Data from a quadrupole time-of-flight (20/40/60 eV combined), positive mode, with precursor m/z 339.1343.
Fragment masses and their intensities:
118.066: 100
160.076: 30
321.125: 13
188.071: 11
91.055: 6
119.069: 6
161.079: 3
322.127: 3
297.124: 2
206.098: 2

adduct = [M+H]+
formula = C19H18N2O4
groups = carboxylic acid; amide; benzene ring
smiles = CC(=O)N1c2ccccc2CC1C(=O)NCc1cccc(C(=O)O)c1
